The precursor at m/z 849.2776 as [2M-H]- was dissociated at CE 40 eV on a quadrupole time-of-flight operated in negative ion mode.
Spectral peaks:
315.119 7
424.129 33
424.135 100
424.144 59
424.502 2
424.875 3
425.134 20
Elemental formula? C22H23N3O4S
RDBE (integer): 13
